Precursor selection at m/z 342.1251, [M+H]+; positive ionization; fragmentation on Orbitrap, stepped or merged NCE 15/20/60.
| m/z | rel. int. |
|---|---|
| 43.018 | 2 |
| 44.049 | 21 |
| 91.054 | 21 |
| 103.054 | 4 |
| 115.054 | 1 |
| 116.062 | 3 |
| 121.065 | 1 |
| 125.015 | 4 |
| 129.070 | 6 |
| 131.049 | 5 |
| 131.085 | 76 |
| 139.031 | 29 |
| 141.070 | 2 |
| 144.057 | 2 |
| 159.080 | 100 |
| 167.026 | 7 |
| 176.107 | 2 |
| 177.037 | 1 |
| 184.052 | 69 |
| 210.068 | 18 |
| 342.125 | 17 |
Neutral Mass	341.1183
Precursor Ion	C20H21ClNO2+
Fragments	184.052 C9H11ClNO+; 159.080 C11H11O+; 139.031 C8H8Cl+; 131.085 C10H11+; 91.054 C7H7+
Diagnostic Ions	125.015 = chlorobenzyl; 91.054 = benzyl/tropylium
Formula	C20H20ClNO2
Rdbe	11
Groups	amide, benzene ring, furan, aryl chloride
Smiles	CC(Cc1cc2ccccc2o1)NC(=O)CCc1cccc(Cl)c1
